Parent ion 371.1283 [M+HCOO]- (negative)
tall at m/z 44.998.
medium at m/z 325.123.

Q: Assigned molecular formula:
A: C15H22N2O4S
Q: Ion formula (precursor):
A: C16H23N2O6S-
Q: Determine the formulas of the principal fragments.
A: 325.123 C15H21N2O4S-
Q: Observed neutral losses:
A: CH2O2 (formic acid from the adduct) to 325.123
Q: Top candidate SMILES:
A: COc1ccc(CNC(=O)C2CCN(S(C)(=O)=O)CC2)cc1
Q: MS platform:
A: Orbitrap ID-X
Q: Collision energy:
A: 20% (normalized)
